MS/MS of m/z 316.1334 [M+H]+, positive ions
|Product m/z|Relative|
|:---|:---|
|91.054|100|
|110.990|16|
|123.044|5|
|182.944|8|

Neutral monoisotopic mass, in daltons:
315.1259
From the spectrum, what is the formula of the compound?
C21H17NO2
Give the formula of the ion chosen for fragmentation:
C21H18NO2+
Major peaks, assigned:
91.054 C7H7+
m/z 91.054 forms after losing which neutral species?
C14H11NO2
Compound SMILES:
N#Cc1c(OCc2ccccc2)cccc1OCc1ccccc1
Proper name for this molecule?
2,6-DIBENZYLOXYBENZONITRILE
Which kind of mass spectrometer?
Orbitrap ID-X
Collision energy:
60% (normalized)
